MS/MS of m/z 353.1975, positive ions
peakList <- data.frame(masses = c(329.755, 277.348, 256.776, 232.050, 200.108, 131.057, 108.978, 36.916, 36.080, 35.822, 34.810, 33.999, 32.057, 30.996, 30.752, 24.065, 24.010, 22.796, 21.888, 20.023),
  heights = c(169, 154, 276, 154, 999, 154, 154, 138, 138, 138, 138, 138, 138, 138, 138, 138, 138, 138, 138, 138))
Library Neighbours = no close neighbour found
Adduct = [M+H]+
Formula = C20H24N4O2
Fragments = 200.108 C13H14NO+
Smiles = CC(C)Cn1ccc2c(C(=O)N3CCCCC3c3ncon3)cccc21
Instrument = Bruker timsTOF Pro 2
Collision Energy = 20/40/60 eV combined
Ccs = 270.9
